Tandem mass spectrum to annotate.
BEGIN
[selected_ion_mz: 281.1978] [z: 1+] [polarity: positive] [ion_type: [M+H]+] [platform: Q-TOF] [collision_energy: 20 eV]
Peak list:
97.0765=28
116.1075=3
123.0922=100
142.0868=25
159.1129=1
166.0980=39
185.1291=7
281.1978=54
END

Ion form [M+H]+; neutral M computed as 281.1978 - 1.0073 = 280.1905.
With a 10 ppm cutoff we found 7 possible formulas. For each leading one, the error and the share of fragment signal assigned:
C11H25FN4O3 -1.9 ppm, 2%
C14H24N4O2 +2.1 ppm, 100%
C12H29N2O3P -3.8 ppm, 22%
C13H29ClN2O2 -4.4 ppm, 21%
C9H25ClN8 +5.2 ppm, 21%
Fragment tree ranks C14H24N4O2 first (+2.1 ppm, RDBE 5).
Proposed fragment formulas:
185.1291 C9H17N2O2+, loss of C5H8N2
166.0980 C8H12N3O+, loss of C6H13NO
142.0868 C7H12NO2+, loss of C7H13N3
123.0922 C7H11N2+, loss of C7H14N2O2
116.1075 C6H14NO+, loss of C8H11N3O
97.0765 C5H9N2+, loss of C9H16N2O2
Parts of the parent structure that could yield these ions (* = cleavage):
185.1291 *C(C)NC(=O)N1CC(C)OC(C)C1
166.0980 *C(=O)NC(C)c1cnn(C)c1C
142.0868 *C(=O)N1CC(C)OC(C)C1
123.0922 *C(C)c1cnn(C)c1C
The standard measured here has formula C14H24N4O2 and structure Cc1c(C(C)NC(=O)N2CC(C)OC(C)C2)cnn1C.
